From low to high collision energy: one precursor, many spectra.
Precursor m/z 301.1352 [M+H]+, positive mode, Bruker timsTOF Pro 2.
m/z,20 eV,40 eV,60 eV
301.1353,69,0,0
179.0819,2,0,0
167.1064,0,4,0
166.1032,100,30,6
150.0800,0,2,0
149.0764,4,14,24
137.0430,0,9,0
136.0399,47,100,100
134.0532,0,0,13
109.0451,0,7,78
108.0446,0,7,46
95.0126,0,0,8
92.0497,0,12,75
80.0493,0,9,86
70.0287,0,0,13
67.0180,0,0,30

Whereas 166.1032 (C10H13FN+) is the most intense fragment under gentle conditions, 136.0399 (C7H6NO2+) prevails under harsh ones.
Molecular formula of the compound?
C17H17FN2O2
Q: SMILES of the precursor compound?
Cc1cc(=O)c(C(=O)N2Cc3cc(F)ccc3CC2C)c[nH]1
Name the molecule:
5-(7-fluoro-3-methyl-1,2,3,4-tetrahydroisoquinoline-2-carbonyl)-2-methyl-1,4-dihydropyridin-4-one
